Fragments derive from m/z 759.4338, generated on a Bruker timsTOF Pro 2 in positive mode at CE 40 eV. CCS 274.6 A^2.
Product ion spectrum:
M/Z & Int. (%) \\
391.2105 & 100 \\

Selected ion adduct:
[2M+Na]+
Theoretical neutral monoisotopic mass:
368.2212
Q: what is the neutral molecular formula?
C21H28N4O2
How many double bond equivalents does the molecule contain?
10
